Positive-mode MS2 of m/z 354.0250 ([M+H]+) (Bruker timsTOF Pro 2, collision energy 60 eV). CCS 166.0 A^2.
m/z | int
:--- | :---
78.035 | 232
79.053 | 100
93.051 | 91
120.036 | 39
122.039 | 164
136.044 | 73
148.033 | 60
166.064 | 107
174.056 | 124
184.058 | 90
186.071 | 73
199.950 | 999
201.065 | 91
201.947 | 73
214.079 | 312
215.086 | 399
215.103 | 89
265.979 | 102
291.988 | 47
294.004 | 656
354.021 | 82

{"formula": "C14H13BrFN3O2", "smiles": "O=C(OC)C1CCn2c(nnc2-c2cc(F)ccc2Br)C1"}
